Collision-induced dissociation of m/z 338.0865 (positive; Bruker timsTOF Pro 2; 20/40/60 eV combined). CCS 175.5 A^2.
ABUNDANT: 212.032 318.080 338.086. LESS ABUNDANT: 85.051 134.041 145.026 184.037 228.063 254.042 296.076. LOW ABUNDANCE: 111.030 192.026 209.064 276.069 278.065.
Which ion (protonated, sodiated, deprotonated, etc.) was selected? [M+H]+. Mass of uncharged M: 337.0787. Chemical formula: C14H10F3N5O2. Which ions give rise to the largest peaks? 318.080 C14H10F2N5O2+; 212.032 C10H5F3NO+; 145.026 C7H4F3+. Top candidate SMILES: Cc1onc(-c2ccc(C(F)(F)F)cc2)c1C(=O)Nc1nnc[nH]1. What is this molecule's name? 5-methyl-N-(4H-1,2,4-triazol-3-yl)-3-[4-(trifluoromethyl)phenyl]-1,2-oxazole-4-carboxamide.
